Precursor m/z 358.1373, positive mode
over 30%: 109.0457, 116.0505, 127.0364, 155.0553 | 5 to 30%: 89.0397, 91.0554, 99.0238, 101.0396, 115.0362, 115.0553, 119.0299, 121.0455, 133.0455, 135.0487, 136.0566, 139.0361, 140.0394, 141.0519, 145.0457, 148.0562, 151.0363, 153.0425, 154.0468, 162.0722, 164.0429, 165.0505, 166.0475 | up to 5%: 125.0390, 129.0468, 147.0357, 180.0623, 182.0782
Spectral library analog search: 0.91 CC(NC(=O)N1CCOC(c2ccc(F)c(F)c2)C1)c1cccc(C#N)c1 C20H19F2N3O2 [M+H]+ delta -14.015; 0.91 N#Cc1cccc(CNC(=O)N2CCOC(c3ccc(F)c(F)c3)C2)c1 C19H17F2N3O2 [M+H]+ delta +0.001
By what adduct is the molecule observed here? [M+H]+
Give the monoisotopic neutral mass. 357.1289
What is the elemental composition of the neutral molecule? C19H17F2N3O2
Top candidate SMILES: N#Cc1ccc(CNC(=O)N2CCOC(c3ccc(F)c(F)c3)C2)cc1
Which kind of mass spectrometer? Bruker timsTOF Pro 2
Collision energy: 60 eV
Collision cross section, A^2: 190.9
